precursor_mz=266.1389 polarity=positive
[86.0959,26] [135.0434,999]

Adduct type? [M+H]+. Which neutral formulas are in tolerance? C14H19NO4 (+0.8 ppm), C9H20ClN5O2 (+4.0 ppm), C15H15N5 (-4.2 ppm), C8H20N5O3P (+4.7 ppm); 8 CHNOPSFCl formulas within 5 ppm. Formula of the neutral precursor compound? C14H19NO4. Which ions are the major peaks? 135.0434 C8H7O2+. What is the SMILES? O=C(NC(CC(C)C)C(=O)O)c1ccc(OC)cc1. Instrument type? Orbitrap ID-X. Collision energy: NCE 20%.
